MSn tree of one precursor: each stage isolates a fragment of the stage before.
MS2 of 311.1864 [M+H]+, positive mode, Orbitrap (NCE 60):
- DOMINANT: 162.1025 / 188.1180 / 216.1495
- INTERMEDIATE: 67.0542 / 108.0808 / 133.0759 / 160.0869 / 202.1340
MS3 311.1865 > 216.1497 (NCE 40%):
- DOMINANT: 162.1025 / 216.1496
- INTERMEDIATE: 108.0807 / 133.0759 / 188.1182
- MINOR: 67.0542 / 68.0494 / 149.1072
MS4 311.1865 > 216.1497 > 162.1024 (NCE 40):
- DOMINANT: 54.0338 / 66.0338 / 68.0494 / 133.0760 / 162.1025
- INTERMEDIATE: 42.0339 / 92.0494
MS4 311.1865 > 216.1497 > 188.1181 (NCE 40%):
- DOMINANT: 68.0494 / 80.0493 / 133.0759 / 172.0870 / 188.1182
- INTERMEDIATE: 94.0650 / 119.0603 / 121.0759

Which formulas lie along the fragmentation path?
C18H23N4O+ -(C5H5NO)-> C13H18N3+ -(C4H6)-> C9H12N3+
C18H23N4O+ -(C5H5NO)-> C13H18N3+ -(C2H4)-> C11H14N3+
formula	C18H22N4O
smiles	c1(C)cc(N2CCC(COc3ccccn3)C2)nc(C2CC2)n1
